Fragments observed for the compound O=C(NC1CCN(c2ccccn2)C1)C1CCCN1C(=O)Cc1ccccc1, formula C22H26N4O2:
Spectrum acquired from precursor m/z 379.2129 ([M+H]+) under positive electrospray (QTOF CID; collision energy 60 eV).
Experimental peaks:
# m/z (Th),INTENSITY,annotation
192.1141,4,C10H14N3O+
164.1184,15,C9H14N3+
147.0920,42,C9H11N2+
145.0767,4,C9H9N2+
136.0871,3,C7H10N3+
132.0687,7,C8H8N2+
131.0605,2,C8H7N2+
119.0610,6,C7H7N2+
107.0612,10,C6H7N2+
91.0546,48,C7H7+
78.0342,6,C5H4N+
70.0656,100,C4H8N+
CCS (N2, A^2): 185.9
